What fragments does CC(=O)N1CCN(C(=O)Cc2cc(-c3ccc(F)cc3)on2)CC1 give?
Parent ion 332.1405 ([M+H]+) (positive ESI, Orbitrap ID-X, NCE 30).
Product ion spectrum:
86.0597(5) (C4H8NO+), 87.0913(100) (C4H11N2+), 96.0804(2) (C6H10N+), 113.0705(2) (C5H9N2O+), 123.0239(3), 129.1019(41) (C6H13N2O+), 148.0554(2) (C9H7FN+), 194.0610(4), 204.0456(60) (C11H7FNO2+), 247.0877(4) (C13H12FN2O2+), 290.1303(90) (C15H17FN3O2+), 332.1402(9) (C17H19FN3O3+)
